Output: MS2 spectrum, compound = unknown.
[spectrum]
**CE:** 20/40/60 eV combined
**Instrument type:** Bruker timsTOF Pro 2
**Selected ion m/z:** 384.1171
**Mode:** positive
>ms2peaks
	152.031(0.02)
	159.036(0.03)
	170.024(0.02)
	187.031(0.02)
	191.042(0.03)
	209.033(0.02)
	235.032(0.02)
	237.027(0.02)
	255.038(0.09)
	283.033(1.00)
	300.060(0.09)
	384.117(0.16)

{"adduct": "[M+H]+", "neutral_mass": "383.1093", "precursor_ion": "C17H17F3N3O4+", "fragments": "300.060 C12H9F3N3O3+, 283.033 C12H6F3N2O3+, 255.038 C11H6F3N2O2+", "formula": "C17H16F3N3O4", "rdbe": "10", "groups": "carboxylic acid; amide; benzene ring; pyrazole; trifluoromethyl", "smiles": "O=C(NC1CCOCC1)c1ccc(-n2ncc(C(=O)O)c2C(F)(F)F)cc1"}
